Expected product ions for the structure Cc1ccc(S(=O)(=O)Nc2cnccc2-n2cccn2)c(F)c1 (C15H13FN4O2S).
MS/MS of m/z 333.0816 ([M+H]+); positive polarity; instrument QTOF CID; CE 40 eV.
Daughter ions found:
msms <- data.frame(mass = c(104.038, 132.057, 133.064, 159.067),
  ab = c(27, 76, 358, 999),
  label = c(NA, NA, NA, "C8H7N4+"))
